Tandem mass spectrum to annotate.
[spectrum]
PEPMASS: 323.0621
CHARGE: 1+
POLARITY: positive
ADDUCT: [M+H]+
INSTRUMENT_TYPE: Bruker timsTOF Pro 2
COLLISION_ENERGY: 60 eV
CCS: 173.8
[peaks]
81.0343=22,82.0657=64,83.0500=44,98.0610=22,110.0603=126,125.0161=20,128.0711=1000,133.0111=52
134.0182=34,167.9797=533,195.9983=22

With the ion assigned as [M+H]+, the free molecule has mass 323.0621 - 1.0073 = 322.0548.
Within 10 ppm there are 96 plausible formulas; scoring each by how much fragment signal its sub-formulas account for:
C10H12F2N4O4S +0.3 ppm, 99%
C15H15ClN2O2S +1.7 ppm, 99%
C7H10F4N4O6 +3.7 ppm, 99%
Candidates C15H15ClN2O2S and C7H10F4N4O6 share identical fragment coverage; final call C15H15ClN2O2S (+1.7 ppm, RDBE 9).
Fragments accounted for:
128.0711 C6H10NO2+, loss of C9H6ClNS
110.0603 C6H8NO+, loss of C9H8ClNOS
83.0500 C5H7O+, loss of C10H9ClN2OS
82.0657 C5H8N+, loss of C10H8ClNO2S
Fragmentation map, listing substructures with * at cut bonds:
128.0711 *CN1CCC(C(=O)O)C1
110.0603 *CN1CCC(C(*)=O)C1
82.0657 *CN1CCC(*)C1
These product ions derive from O=C(O)C1CCN(Cc2nc(-c3cccc(Cl)c3)cs2)C1, molecular formula C15H15ClN2O2S.
